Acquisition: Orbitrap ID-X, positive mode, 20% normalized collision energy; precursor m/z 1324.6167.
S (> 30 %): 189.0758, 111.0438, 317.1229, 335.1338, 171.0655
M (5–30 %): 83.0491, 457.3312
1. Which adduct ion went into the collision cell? [M+NH4]+
2. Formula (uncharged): C61H94O30
3. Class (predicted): Prenol lipids / Terpene glycosides
4. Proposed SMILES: C1=C2C3CC(C)(C)CCC3(C(=O)OC3OC(C)C(OC(C)=O)C(OC4OCC(O)(CO)C4O)C3OC3OC(C)C(O)C(OC4OC(CO)C(O)C(O)C4O)C3O)CCC2(C)C2(C)CCC3C(C)(CC(O)C(OC4OC(C(=O)O)C(O)C(O)C4O)C3(C)C(=O)O)C2C1
5. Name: Herniariasaponin 7
